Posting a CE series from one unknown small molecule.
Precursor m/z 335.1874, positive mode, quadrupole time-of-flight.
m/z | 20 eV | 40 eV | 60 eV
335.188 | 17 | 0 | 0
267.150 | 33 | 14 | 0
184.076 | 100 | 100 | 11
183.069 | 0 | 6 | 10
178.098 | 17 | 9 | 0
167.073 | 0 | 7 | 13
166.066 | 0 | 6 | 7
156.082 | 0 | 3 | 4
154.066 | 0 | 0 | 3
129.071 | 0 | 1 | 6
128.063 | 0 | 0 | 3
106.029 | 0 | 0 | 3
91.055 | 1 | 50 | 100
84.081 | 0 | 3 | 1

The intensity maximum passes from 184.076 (C12H10NO+) at low energy to 91.055 (C7H7+) at high energy.
ADDUCT: [M+H]+
FRAGMENTS: 267.150 C17H19N2O+; 184.076 C12H10NO+; 183.069 C10H7N4+; 178.098 C9H12N3O+; 167.073 C12H9N+; 91.055 C7H7+
FORMULA: C20H22N4O
SMILES: O=C(c1cccn1Cc1ccccc1)N1CCCC1Cn1cccn1
NAME: 1-{[1-(1-benzyl-1H-pyrrole-2-carbonyl)pyrrolidin-2-yl]methyl}-1H-pyrazole
